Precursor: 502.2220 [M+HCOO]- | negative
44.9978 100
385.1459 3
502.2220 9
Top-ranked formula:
C24H32ClN5O2
Structural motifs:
amide; alcohol; secondary amine; benzene ring; piperazine; pyrimidine; aryl chloride
Structure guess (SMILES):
CC(C)NCC(C(=O)N1CCN(c2ncnc3c2C(C)CC3O)CC1)c1ccc(Cl)cc1
What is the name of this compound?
Ipatasertib
Instrument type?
Orbitrap ID-X
Energy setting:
NCE 15/20/60 merged
